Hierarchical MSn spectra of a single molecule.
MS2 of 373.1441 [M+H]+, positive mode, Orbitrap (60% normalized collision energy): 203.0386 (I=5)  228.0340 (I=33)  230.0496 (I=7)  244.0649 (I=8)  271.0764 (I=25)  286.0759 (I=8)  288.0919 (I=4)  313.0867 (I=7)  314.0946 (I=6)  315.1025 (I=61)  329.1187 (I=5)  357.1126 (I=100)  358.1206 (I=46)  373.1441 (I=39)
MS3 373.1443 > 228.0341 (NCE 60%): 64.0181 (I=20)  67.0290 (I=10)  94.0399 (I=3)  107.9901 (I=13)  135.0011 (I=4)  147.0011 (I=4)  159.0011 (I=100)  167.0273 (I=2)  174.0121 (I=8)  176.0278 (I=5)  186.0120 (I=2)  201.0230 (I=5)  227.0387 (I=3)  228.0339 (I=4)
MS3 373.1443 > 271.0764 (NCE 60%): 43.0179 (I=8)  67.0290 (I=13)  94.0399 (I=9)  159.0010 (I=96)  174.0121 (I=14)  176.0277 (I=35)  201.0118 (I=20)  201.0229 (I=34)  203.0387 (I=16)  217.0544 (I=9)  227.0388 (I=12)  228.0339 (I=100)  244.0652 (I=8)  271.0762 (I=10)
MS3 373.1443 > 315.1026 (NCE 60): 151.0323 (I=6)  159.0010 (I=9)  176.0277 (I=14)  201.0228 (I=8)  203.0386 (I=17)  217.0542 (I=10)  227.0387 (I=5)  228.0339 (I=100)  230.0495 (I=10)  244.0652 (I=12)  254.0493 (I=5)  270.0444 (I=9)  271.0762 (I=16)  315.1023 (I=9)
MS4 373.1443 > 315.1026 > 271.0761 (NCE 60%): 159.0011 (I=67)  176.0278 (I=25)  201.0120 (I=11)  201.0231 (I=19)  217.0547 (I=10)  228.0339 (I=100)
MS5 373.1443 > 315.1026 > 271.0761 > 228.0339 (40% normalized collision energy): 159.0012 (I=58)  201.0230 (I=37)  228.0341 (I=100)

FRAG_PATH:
C17H21N6O2S+ -(C7H15NO2)-> C10H6N5S+
C17H21N6O2S+ -(C5H10O2)-> C12H11N6S+
C17H21N6O2S+ -(C3H6O)-> C14H15N6OS+ -(C2H4O)-> C12H11N6S+ -(C2H5N)-> C10H6N5S+
Formula: C17H20N6O2S
Smiles: CC(C)(O)c1cc2nc(-c3cnc(N)nc3)nc(N3CCOCC3)c2s1
